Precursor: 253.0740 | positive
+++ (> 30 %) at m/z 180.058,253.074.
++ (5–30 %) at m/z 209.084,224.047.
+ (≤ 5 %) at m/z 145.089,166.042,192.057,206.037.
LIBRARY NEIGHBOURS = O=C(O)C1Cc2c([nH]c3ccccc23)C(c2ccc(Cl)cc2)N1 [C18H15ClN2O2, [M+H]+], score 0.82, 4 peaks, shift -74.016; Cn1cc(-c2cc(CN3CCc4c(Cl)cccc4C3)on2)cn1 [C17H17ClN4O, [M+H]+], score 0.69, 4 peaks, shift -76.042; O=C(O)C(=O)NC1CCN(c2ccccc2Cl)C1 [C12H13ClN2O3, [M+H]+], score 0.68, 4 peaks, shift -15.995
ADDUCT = [M+H]+
NEUTRAL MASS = 252.0666
FORMULA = C12H13ClN2O2
FRAGMENTS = 224.047 C11H11ClNO2+; 209.084 C11H14ClN2+; 180.058 C10H11ClN+
GROUPS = secondary amine; carbamate; benzene ring; piperidine; aryl chloride
SMILES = O=C1Nc2ccc(Cl)cc2C2(CCNCC2)O1
INSTRUMENT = Orbitrap ID-X
COLLISION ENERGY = NCE 20
